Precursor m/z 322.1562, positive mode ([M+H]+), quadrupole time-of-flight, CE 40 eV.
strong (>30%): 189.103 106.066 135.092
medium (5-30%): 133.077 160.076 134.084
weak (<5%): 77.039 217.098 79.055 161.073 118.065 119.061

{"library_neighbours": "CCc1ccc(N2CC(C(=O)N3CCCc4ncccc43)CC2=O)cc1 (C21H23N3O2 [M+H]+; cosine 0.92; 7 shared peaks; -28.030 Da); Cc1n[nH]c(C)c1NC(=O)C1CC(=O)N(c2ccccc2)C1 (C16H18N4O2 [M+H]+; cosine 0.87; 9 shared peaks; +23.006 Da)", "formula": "C19H19N3O2", "fragments": "189.103 C11H13N2O+, 160.076 C10H10NO+, 135.092 C8H11N2+, 133.077 C8H9N2+, 106.066 C7H8N+", "diagnostic_ions": "77.039 = phenyl", "groups": "amide; lactam; benzene ring; pyridine", "smiles": "O=C1CC(C(=O)N2CCCc3ncccc32)CN1c1ccccc1", "name": "1-phenyl-4-(1,2,3,4-tetrahydro-1,5-naphthyridine-1-carbonyl)pyrrolidin-2-one"}
